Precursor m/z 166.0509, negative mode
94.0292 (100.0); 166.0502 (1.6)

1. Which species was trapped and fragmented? [M-H]-
2. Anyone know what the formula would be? C8H9NO3
3. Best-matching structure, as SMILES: O=C(O)CCn1ccccc1=O
4. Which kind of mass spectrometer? Orbitrap ID-X
5. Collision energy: NCE 20%
